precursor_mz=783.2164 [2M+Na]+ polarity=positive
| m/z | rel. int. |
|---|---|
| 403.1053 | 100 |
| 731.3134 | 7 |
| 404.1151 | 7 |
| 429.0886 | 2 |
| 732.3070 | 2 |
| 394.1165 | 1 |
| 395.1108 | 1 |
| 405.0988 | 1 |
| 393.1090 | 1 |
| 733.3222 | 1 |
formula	C16H20N4O5S
instrument	Bruker timsTOF Pro 2
collision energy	20/40/60 eV combined
ccs	263.7
